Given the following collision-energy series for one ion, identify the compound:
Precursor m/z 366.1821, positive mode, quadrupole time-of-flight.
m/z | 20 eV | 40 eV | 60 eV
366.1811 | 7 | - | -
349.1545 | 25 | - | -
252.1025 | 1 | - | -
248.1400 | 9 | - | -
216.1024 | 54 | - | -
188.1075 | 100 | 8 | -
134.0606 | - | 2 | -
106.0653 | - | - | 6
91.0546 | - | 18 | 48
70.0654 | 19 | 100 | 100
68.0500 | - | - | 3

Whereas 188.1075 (C12H14NO+) is the most intense fragment under gentle conditions, 70.0654 (C4H8N+) prevails under harsh ones.
{"adduct": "[M+H]+", "fragments": "349.1545 C21H21N2O3+, 216.1024 C13H14NO2+, 188.1075 C12H14NO+, 91.0546 C7H7+, 70.0654 C4H8N+", "formula": "C21H23N3O3", "smiles": "NC(=O)c1ccc(CNC(=O)C2CCCN2C(=O)Cc2ccccc2)cc1"}
